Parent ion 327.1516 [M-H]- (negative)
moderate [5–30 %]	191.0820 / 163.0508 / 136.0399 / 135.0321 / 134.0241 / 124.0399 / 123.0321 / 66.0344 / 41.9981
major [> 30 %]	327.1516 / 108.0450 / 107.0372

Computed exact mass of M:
328.1587
Which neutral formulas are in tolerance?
C19H21FN2O2 (+0.5 ppm), C12H29N2O4PS (+0.9 ppm), C16H25ClF4 (+2.4 ppm); 20 CHNOPSFCl formulas within 5 ppm
Based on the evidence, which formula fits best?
C19H21FN2O2
Top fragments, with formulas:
135.0321 C7H5NO2-, 108.0450 C6H6NO-, 107.0372 C6H5NO-
Diagnostic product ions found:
41.9981 = cyanate
Compute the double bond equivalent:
10
Which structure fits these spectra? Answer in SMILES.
Cc1cc(=O)[nH]cc1C(=O)N1CCCC(c2ccc(F)cc2)CC1
Instrument:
Orbitrap ID-X
Collision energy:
NCE 60
